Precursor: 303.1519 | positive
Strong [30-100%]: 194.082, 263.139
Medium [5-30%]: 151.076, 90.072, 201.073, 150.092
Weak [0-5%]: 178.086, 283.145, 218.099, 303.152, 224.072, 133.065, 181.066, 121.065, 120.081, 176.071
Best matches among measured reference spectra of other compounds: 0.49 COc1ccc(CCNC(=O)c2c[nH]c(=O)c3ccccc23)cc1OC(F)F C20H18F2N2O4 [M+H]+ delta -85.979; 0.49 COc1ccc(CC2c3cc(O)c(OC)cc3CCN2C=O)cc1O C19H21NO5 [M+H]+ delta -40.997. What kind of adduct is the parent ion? [M+H]+. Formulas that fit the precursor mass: C14H20F2N2O3 (+1.4 ppm), C17H22N2OS (-2.2 ppm), C12H20ClFN6 (+8.0 ppm); 33 CHNOPSFCl formulas within 10 ppm. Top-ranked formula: C14H20F2N2O3. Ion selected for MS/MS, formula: C14H21F2N2O3+. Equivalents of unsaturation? 5. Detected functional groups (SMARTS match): methoxy; urea; benzene ring. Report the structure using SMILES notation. CCCNC(=O)NCCc1ccc(OC)c(OC(F)F)c1. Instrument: Bruker timsTOF Pro 2. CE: 20 eV. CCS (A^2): 163.6.
